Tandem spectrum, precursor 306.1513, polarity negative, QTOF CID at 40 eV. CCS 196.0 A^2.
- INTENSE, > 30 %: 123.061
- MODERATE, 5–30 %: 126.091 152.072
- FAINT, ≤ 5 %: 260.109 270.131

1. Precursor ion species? [M-H]-
2. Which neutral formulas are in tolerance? C17H22FNO3 (+0.7 ppm), C11H23FN5O2P (+4.0 ppm), C12H22F5NO2 (+4.9 ppm), C10H25N7S2 (-8.8 ppm); 21 CHNOPSFCl formulas within 10 ppm
3. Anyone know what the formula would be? C17H22FNO3
4. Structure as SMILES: Cc1cc(F)ccc1CCNC(=O)C1CCCC(C(=O)O)C1
